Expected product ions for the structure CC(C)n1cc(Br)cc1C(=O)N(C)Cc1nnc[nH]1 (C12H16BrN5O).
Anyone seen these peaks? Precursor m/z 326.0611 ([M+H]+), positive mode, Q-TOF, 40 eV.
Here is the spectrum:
82.0407 5
143.9448 12
171.9399 100
213.9870 31
